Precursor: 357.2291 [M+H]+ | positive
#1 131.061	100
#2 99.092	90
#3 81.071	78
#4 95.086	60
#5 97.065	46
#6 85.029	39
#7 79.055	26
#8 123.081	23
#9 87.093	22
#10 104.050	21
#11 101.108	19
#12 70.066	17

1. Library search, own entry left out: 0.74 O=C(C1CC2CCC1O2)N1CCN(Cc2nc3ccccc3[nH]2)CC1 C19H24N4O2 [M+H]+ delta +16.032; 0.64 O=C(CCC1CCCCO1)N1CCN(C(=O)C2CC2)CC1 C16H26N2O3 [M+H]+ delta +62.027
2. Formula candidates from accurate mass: C20H28N4O2 (+1.7 ppm), C20H36OS2 (+3.0 ppm), C15H28F4N4O (+5.3 ppm), C17H32N4O2S (-7.8 ppm); 36 CHNOPSFCl formulas within 10 ppm
3. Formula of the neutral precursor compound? C20H28N4O2
4. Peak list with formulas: 131.061 C8H7N2+; 123.081 C8H11O+; 99.092 C5H11N2+; 97.065 C6H9O+; 95.086 C7H11+; 85.029 C4H5O2+; 81.071 C6H9+; 79.055 C6H7+
5. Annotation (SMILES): O=C(CCC1CCCCO1)N1CCN(Cc2nc3ccccc3[nH]2)CC1
6. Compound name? 1-{4-[(1H-1,3-benzodiazol-2-yl)methyl]piperazin-1-yl}-3-(oxan-2-yl)propan-1-one
7. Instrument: Bruker timsTOF Pro 2
8. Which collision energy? 60 eV
9. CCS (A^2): 182.6
